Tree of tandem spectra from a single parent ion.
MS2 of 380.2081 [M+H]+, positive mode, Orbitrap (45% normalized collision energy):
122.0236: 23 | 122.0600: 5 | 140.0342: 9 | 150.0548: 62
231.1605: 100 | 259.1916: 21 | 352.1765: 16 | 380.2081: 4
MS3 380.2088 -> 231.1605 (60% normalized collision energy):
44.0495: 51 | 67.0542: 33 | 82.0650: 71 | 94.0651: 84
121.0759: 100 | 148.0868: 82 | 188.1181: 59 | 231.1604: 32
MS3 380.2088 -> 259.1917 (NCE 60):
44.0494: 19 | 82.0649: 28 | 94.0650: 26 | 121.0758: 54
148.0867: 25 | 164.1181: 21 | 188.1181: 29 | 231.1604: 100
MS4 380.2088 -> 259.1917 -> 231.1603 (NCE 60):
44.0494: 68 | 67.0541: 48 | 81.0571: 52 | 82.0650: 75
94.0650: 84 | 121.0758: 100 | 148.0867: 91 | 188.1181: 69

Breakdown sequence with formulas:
C21H26N5O2+ -(C8H7NO2)-> C13H19N4+
Formula	C21H25N5O2
Smiles	CCOc1ncccc1C(=O)N1CC2CN(c3ccc(C4CC4)nn3)CC2C1
